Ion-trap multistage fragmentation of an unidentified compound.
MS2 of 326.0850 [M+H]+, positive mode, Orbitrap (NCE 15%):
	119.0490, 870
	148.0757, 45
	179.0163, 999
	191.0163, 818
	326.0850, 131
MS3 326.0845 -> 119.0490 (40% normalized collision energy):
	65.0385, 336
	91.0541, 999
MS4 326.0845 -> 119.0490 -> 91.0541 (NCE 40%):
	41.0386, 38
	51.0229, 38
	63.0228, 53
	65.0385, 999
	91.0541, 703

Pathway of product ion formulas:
C18H16NO3S+ -(C10H9NO2S)-> C8H7O+ -(CO)-> C7H7+
Formula: C18H15NO3S
Smiles: Cc1ccccc1C(=O)NCc1ccc(C(=O)c2ccco2)s1
